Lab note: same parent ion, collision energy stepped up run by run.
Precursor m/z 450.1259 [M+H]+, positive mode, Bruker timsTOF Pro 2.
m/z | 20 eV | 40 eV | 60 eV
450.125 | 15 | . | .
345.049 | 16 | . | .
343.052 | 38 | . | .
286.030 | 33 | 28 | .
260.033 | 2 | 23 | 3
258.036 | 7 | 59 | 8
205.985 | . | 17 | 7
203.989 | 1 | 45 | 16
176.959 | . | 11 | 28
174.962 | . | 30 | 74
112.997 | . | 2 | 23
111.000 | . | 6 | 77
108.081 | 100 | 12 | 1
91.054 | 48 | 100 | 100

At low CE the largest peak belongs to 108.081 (C7H10N+); by high CE, 91.054 (C7H7+) is largest.
{"fragments": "343.052 C14H16ClN2O4S+; 286.030 C12H13ClNO3S+; 258.036 C11H13ClNO2S+; 203.989 C7H7ClNO2S+; 174.962 C6H4ClO2S+; 111.000 C6H4Cl+; 108.081 C7H10N+; 91.054 C7H7+", "formula": "C21H24ClN3O4S", "smiles": "O=C(CNC(=O)C1CCN(S(=O)(=O)c2ccc(Cl)cc2)CC1)NCc1ccccc1"}
